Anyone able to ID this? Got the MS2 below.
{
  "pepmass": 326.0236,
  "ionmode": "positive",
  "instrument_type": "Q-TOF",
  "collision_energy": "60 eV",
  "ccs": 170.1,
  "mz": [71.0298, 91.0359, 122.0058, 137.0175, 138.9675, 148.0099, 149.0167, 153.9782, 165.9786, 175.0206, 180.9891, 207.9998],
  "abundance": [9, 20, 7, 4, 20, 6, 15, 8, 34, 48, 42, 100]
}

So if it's [M+H]+, the molecule itself is 326.0236 - 1.0073 = 325.0163 Da.
formula_candidates=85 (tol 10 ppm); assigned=C13H9F2N3OS2; error=+2.5 ppm; rdbe=10
Explained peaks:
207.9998 C8H6N3S2+, loss of C5H4F2O
91.0359 C4H5F2+, loss of C9H5N3OS2
71.0298 C4H4F+, loss of C9H6FN3OS2
ID: O=C(Nc1nc2ccc3scnc3c2s1)C1CC(F)(F)C1  FORMULA: C13H9F2N3OS2
